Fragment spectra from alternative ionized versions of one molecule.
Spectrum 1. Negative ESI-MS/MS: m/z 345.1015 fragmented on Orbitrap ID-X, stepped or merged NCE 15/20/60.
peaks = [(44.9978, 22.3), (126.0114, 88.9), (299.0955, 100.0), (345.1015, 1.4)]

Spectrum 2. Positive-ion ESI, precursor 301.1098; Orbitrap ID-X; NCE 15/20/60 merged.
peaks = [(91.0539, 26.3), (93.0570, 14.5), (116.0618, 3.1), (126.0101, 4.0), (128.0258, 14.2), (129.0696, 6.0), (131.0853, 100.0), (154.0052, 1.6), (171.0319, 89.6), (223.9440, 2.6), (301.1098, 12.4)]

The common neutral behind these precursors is 300.1033 from 345.1015 as [M+HCOO]-; 300.1025 from 301.1098 as [M+H]+.
formula	C17H17ClN2O
fragments	from the [M+HCOO]- precursor, 299.0955 C17H16ClN2O-, 126.0114 C6H5ClN-
smiles	O=C(Nc1ccc(Cl)cc1)NC1CCCc2ccccc21
